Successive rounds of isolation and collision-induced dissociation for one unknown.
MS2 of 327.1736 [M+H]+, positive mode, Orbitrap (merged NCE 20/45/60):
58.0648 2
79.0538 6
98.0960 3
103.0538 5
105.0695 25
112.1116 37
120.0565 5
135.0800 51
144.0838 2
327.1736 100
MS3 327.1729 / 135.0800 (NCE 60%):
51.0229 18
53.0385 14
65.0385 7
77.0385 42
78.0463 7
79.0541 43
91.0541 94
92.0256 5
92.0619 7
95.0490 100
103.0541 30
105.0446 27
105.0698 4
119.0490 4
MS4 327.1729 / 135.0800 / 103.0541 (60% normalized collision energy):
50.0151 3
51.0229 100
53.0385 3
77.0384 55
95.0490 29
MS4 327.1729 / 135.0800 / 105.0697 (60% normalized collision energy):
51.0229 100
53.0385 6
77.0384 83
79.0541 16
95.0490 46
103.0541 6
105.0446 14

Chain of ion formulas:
C16H27N2O3S+, minus C7H16N2O2S gives C9H11O+, minus CH4O gives C8H7+
C16H27N2O3S+, minus C7H16N2O2S gives C9H11O+, minus CH2O gives C8H9+
Chemical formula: C16H26N2O3S. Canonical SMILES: c1cc(CCS(=O)(=O)NCC2CCN(C)CC2)ccc1OC.
